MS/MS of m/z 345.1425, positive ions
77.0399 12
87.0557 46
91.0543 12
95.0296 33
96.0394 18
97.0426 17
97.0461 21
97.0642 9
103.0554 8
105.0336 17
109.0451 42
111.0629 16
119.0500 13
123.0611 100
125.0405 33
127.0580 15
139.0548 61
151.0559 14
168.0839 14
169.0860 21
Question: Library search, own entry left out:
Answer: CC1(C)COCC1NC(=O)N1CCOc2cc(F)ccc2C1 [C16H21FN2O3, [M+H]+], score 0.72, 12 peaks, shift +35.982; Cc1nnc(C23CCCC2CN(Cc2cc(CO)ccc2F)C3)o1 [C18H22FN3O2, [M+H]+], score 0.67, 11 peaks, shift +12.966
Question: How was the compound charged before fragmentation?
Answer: [M+H]+
Question: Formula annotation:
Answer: C16H19F3N2O3
Question: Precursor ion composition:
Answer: C16H20F3N2O3+
Question: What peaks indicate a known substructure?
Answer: 109.0451 = fluorobenzyl, 91.0543 = benzyl/tropylium
Question: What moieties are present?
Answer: urea, benzene ring, aryl fluoride
Question: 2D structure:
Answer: c12cc(F)ccc1CN(C(=O)NC1CCC(OC(F)F)C1)CCO2
Question: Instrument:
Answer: Bruker timsTOF Pro 2
Question: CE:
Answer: 60 eV
Question: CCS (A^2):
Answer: 250.5
